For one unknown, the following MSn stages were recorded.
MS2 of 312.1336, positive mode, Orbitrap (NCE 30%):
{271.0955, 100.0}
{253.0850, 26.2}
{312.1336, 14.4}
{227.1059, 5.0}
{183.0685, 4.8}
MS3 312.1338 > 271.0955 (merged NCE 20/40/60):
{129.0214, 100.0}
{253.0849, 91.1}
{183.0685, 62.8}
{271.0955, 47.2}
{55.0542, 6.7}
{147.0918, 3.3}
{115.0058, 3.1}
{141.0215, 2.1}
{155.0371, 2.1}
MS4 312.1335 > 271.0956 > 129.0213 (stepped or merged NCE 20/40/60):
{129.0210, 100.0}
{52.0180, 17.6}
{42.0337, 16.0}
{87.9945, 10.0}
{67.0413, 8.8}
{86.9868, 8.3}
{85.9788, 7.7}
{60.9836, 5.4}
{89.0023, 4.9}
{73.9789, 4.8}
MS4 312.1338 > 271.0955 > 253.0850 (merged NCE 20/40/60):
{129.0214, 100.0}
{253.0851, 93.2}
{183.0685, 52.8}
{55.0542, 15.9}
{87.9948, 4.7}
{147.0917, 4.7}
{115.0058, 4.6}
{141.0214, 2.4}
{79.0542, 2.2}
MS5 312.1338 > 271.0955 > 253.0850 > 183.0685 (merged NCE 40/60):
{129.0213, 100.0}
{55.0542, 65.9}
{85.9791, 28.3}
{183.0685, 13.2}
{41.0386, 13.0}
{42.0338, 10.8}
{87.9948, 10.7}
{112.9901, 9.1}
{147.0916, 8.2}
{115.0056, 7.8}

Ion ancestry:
C12H19ClN7O+ -(C3H5)-> C9H14ClN7O+ -(H2O)-> C9H12ClN7+
ADDUCT	[M+H]+
FORMULA	C12H18ClN7O
CLASS	Pyrazines
SMILES	NC(N)=NC(=O)c1nc(Cl)c(N2CCCCCC2)nc1N
NAME	n,n-hexamethyleneamiloride
